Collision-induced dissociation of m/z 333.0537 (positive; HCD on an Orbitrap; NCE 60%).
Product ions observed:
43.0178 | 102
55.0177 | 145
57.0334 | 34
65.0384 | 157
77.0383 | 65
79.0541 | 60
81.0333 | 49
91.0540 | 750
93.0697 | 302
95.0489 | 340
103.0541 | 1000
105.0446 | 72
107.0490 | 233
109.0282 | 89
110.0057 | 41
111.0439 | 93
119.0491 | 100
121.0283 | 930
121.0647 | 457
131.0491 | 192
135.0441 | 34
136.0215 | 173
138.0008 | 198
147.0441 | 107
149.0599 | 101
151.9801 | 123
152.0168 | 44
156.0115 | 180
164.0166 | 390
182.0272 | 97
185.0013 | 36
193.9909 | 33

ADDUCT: [M+H]+
FORMULA: C15H12N2O5S
GROUPS: benzene ring, thiophene, pyrimidine
SMILES: O=c1c2sccc2n(CC2COc3ccccc3O2)c(=O)n1O
